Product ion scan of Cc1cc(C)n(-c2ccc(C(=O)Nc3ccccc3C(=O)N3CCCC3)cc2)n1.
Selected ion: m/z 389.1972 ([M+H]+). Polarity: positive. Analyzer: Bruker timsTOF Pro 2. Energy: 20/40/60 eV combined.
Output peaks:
mz = [318.124, 199.087, 72.081, 146.024, 171.091, 130.065, 90.034, 158.058, 144.080, 103.055, 132.068, 170.084]
i = [100, 64, 19, 19, 13, 12, 5, 4, 3, 3, 2, 2]
